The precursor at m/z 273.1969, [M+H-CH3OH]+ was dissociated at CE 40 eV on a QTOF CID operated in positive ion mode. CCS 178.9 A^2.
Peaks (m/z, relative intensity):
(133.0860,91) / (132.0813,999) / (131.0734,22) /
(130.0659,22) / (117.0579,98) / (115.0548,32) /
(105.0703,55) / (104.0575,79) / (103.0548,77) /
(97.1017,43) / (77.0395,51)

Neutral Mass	304.2151
Precursor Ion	C17H25N2O+
Fragments	132.0813 C9H10N+; 117.0579 C8H7N+; 103.0548 C8H7+
Formula	C18H28N2O2
Rdbe	6
Groups	amide; methoxy; aniline nitrogen; benzene ring
Smiles	COC(C)c1cccc(NCC(=O)NC2CCCCC2C)c1
